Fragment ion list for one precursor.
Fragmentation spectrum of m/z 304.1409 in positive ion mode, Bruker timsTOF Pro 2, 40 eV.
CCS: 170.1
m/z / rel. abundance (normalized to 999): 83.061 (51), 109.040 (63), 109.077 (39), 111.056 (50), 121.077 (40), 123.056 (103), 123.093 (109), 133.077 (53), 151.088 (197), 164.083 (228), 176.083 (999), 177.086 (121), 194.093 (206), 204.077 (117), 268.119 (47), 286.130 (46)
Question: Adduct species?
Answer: [M+H]+
Question: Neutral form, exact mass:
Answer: 303.1331
Question: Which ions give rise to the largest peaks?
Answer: 194.093 C9H12N3O2+, 176.083 C9H10N3O+, 164.083 C8H10N3O+
Question: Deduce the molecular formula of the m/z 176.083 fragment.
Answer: C9H10N3O+
Question: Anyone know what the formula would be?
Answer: C14H17N5O3
Question: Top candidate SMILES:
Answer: C1(NC(=O)c2cc(OC)ncn2)CCOC1c1nccn1C
